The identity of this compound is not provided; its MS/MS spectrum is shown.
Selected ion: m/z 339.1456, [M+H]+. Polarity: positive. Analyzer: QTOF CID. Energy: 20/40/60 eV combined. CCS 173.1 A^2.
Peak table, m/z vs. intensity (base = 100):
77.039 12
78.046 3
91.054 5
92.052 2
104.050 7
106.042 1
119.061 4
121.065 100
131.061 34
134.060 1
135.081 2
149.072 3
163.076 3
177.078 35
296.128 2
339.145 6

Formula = C18H18N4O3
Smiles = C(=O)(CCc1ccc(OC)cc1)OCc1nnnn1-c1ccccc1
